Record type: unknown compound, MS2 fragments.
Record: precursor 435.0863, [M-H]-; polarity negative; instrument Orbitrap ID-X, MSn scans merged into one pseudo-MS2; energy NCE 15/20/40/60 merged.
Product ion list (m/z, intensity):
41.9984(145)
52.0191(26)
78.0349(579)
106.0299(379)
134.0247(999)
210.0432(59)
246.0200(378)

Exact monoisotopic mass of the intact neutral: 436.0938
Formula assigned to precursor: C22H16ClN4O4-
Are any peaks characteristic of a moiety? 41.9984 = cyanate
Neutral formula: C22H17ClN4O4
How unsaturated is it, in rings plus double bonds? 16
List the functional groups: amide; methoxy; benzene ring; pyridine; aryl chloride
Identify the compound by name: 2-CHLORO-N-(4-{[5-(4-METHOXYPHENYL)-1,3,4-OXADIAZOL-2-YL]METHOXY}PHENYL)PYRIDINE-3-CARBOXAMIDE
What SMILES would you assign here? c1cc(OC)ccc1-c1nnc(COc2ccc(NC(=O)c3cccnc3Cl)cc2)o1
